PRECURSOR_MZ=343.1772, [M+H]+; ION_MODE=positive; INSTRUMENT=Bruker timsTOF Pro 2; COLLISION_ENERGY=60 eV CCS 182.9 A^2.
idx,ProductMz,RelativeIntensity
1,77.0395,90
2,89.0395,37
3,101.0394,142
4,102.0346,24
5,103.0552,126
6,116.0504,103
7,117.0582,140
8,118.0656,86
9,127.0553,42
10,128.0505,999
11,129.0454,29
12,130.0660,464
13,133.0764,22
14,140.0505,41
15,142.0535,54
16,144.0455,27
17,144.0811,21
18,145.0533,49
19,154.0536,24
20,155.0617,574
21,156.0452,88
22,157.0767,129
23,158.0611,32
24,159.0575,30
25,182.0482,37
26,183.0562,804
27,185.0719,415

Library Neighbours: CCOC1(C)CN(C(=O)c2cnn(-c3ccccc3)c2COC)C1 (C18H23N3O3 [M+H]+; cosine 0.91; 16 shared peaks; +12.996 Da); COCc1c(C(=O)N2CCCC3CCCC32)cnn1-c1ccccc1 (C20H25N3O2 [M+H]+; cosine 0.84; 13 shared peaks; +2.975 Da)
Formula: C18H22N4O3
Fragments: 183.0562 C11H7N2O+, 155.0617 C10H7N2+, 128.0505 C9H6N+
Diagnostic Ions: 77.0395 = phenyl
Name: (3S,4S)-1-[5-(methoxymethyl)-1-phenyl-1H-pyrazole-4-carbonyl]-4-methylpyrrolidine-3-carboxamide
Smiles: c1nn(-c2ccccc2)c(COC)c1C(=O)N1CC(C)C(C(N)=O)C1
